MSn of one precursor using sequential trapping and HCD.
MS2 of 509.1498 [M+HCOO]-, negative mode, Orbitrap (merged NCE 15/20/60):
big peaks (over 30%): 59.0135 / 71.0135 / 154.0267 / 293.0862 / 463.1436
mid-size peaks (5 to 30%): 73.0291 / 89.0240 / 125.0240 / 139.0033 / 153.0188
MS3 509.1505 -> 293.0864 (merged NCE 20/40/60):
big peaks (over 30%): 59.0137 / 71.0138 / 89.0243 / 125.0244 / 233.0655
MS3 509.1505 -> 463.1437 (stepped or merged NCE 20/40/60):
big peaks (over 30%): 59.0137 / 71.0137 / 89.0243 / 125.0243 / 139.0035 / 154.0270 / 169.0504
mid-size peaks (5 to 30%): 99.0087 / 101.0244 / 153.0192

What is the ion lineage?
C20H29O15- -(C9H12O6)-> C11H17O9-
C20H29O15- -(CH2O2)-> C19H27O13-
Molecular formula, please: C19H28O13. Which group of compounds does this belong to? Organooxygen compounds / Carbohydrates and carbohydrate conjugates. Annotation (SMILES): COc1cc(OC2OC(COC3OCC(O)(CO)C3O)C(O)C(O)C2O)cc(OC)c1O.
